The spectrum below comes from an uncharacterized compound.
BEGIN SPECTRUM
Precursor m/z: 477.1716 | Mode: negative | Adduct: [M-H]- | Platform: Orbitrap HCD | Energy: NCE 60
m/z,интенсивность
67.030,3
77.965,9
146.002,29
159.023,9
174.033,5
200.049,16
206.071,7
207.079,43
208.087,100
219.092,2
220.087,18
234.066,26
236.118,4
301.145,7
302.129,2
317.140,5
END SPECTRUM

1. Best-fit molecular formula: C24H26N6O3S
2. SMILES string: CCn1cnc(S(=O)(=O)N2CCCC(C(=O)Nc3ccc(-c4nc5ccccc5[nH]4)cc3)C2)c1
3. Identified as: N-[4-(1H-1,3-BENZODIAZOL-2-YL)PHENYL]-1-[(1-ETHYL-1H-IMIDAZOL-4-YL)SULFONYL]PIPERIDINE-3-CARBOXAMIDE
